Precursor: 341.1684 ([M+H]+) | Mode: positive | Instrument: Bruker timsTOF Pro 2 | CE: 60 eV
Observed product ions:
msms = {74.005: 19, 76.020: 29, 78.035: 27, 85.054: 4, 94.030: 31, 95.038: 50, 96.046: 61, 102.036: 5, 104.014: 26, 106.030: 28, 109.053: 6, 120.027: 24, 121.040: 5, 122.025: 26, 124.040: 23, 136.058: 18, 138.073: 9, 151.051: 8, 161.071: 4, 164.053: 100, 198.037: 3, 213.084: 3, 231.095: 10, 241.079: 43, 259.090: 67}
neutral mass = 340.1598
precursor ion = C17H23F2N2O3+
fragments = 259.090 C11H13F2N2O3+, 241.079 C11H11F2N2O2+, 164.053 C6H8F2NO2+
formula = C17H22F2N2O3
rdbe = 7
groups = amide, pyridine, morpholine
smiles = O=C(c1ccnc(OC2CCCCC2)c1)N1CCOC(C(F)F)C1
